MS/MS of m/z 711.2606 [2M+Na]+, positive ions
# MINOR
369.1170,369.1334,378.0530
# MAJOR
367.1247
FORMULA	C16H19F3N2O3
INSTRUMENT	Bruker timsTOF Pro 2
COLLISION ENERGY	20 eV
CCS	244.3
